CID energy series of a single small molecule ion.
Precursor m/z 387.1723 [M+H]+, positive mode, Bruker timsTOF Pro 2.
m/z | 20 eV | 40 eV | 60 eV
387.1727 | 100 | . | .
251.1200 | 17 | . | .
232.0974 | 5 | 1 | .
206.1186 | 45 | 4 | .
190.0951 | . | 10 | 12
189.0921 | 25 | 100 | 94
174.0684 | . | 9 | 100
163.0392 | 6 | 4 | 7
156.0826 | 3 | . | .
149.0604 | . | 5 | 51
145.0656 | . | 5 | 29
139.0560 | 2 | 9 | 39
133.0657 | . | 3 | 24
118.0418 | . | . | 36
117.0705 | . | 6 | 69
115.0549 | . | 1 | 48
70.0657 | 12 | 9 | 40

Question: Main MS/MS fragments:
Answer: 251.1200 C13H16FN2O2+; 139.0560 C8H8FO+; 118.0418 C8H6O+; 70.0657 C4H8N+
Question: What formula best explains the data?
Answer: C21H23FN2O4
Question: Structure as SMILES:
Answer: COc1cc(F)cc(CNC(=O)N2CCCC2c2cccc3c2OCCO3)c1
Question: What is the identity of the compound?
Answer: 2-(2,3-dihydro-1,4-benzodioxin-5-yl)-N-[(3-fluoro-5-methoxyphenyl)methyl]pyrrolidine-1-carboxamide
